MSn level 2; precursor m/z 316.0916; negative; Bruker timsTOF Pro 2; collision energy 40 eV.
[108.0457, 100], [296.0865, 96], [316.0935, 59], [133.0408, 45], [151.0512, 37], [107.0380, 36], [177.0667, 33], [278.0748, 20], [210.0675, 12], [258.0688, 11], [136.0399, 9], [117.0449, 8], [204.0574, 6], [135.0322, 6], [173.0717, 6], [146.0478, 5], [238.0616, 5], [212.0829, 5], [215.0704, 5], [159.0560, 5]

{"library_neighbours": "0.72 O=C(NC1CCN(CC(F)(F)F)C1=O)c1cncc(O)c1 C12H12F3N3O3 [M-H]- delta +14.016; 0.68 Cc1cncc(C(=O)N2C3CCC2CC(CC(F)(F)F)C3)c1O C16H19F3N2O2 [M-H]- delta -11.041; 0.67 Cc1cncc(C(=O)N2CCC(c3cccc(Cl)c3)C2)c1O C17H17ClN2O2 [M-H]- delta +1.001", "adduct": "[M-H]-", "neutral_mass": "317.0987", "formula": "C13H14F3N3O3", "precursor_ion": "C13H13F3N3O3-", "fragments": "296.0865 C13H12F2N3O3-; 151.0512 C7H7N2O2-; 133.0408 C7H5N2O-; 108.0457 C6H6NO-; 107.0380 C6H5NO-", "smiles": "Cc1cncc(C(=O)NC2CCN(CC(F)(F)F)C2=O)c1O", "name": "4-hydroxy-5-methyl-N-[2-oxo-1-(2,2,2-trifluoroethyl)pyrrolidin-3-yl]pyridine-3-carboxamide"}
